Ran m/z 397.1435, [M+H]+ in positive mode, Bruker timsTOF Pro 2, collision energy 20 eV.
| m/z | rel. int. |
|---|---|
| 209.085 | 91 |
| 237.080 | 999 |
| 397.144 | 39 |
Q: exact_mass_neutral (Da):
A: 396.1353
Q: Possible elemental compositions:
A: C16H18F2N6O4 (+1.2 ppm), C14H20F4N6OS (+1.7 ppm), C21H21ClN4O2 (+2.3 ppm); 157 CHNOPSFCl formulas within 10 ppm
Q: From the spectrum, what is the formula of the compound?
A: C21H21ClN4O2
Q: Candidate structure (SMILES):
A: O=C1CN(CCc2nc3ccccc3c(=O)[nH]2)CCN1Cc1ccc(Cl)cc1
